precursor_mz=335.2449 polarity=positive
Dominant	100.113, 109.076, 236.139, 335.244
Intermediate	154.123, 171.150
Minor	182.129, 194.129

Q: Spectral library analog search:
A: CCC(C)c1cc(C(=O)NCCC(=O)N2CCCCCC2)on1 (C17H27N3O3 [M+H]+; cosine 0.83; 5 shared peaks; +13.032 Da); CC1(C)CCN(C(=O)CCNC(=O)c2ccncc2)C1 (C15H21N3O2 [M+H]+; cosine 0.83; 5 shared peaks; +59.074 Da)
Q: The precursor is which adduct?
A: [M+H]+
Q: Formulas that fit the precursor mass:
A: C18H30N4O2 (+2.2 ppm), C16H35N2O3P (-2.7 ppm), C18H38OS2 (+3.6 ppm), C13H28F2N8 (-8.6 ppm), C23H30N2 (-9.8 ppm); 13 CHNOPSFCl formulas within 10 ppm
Q: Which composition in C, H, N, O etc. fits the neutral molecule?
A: C18H30N4O2
Q: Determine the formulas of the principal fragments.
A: 236.139 C12H18N3O2+, 109.076 C6H9N2+, 100.113 C6H14N+
Q: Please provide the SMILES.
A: Cc1n[nH]c(C)c1CC(C)C(=O)NCCC(=O)N1CCCCC1C
Q: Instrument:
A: Bruker timsTOF Pro 2
Q: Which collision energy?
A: 20 eV
Q: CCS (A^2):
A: 179.5
